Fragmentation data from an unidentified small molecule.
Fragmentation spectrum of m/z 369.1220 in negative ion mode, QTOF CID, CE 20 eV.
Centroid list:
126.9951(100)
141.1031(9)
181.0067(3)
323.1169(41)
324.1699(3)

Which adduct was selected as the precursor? [M+HCOO]-. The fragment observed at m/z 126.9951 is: C6H4ClO-. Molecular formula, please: C16H21ClN2O3. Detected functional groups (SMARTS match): amide, benzene ring, piperidine, aryl chloride. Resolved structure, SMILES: CC1CCN(C(=O)C(C)Oc2cccc(Cl)c2)C(C(N)=O)C1.
